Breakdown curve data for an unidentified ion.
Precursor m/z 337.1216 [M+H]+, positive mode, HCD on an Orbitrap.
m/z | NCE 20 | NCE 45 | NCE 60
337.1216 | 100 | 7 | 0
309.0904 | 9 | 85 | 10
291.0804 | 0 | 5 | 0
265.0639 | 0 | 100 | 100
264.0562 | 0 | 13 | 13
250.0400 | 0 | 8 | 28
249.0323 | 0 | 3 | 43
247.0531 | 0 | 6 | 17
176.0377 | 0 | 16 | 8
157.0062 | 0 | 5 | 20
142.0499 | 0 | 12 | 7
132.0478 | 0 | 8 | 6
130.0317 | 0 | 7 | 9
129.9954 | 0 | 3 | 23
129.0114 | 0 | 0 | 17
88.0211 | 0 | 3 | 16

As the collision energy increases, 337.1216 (C16H21N2O4S+) gives way to 265.0639 (C12H13N2O3S+) as the dominant ion.
1. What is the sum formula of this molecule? C16H20N2O4S
2. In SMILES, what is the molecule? c1cc(OC)ccc1N=c1sc(C(=O)OCC)c(C)n1CCO
